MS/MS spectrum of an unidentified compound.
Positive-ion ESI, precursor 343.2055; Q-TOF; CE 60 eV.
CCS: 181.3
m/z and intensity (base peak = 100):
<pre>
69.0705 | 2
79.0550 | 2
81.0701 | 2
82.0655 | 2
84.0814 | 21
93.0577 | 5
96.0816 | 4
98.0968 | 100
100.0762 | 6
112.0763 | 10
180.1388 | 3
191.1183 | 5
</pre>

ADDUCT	[M+H]+
NEUTRAL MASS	342.1977
PRECURSOR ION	C17H31N2O3S+
FRAGMENTS	112.0763 C6H10NO+, 98.0968 C6H12N+, 84.0814 C5H10N+
DIAGNOSTIC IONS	84.0814 = tetrahydropyridinium (piperidine type)
FORMULA	C17H30N2O3S
RDBE	4
GROUPS	lactam; sulfonamide; piperidine
SMILES	CC1CC(CS(=O)(=O)N2CCC(CN3CCCCC3=O)CC2)C1
